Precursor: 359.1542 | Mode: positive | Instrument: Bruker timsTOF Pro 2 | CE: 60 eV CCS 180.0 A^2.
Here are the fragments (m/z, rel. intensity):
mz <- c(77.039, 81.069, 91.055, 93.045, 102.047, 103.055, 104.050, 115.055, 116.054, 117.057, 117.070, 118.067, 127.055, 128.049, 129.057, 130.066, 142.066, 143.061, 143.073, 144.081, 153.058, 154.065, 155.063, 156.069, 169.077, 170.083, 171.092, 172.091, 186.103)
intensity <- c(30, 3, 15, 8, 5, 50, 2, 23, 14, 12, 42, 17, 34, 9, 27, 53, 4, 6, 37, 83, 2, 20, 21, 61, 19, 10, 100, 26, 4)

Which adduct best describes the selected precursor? [M+H]+. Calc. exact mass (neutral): 358.1463. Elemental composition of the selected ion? C18H23N4O2S+. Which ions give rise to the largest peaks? 171.092 C11H11N2+; 156.069 C10H8N2+; 155.063 C7H11N2S+; 103.055 C8H7+; 77.039 C6H5+. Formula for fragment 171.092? C11H11N2+. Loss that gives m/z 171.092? C7H12N2O2S. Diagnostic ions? 91.055 = benzyl/tropylium, 77.039 = phenyl. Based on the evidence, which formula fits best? C18H22N4O2S. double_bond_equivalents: 10. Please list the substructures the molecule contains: nitrile, sulfonamide, benzene ring, pyrazole. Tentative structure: c1ccn(-c2cccc(C(C)NS(=O)(=O)CC3(C#N)CCCC3)c2)n1.
